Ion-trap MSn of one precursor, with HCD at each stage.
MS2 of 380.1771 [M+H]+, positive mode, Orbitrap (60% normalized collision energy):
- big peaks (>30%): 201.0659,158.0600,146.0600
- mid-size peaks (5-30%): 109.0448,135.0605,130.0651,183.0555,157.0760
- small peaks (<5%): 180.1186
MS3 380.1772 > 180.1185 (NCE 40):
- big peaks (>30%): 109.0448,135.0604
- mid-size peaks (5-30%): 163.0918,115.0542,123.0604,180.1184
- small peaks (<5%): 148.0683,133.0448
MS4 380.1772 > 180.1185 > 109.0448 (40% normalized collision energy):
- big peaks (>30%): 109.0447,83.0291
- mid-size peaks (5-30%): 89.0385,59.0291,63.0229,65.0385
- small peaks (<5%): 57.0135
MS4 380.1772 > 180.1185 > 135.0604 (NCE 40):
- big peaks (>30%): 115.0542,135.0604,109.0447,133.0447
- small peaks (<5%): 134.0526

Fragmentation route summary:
C22H23FN3O2+ -(C11H8N2O2)-> C11H15FN+ -(C4H9N)-> C7H6F+
C22H23FN3O2+ -(C11H8N2O2)-> C11H15FN+ -(C2H7N)-> C9H8F+
1. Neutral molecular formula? C22H22FN3O2
2. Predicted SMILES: O=C(NCc1c[nH]c(=O)c2ccccc12)N1CCCCC1c1ccc(F)cc1
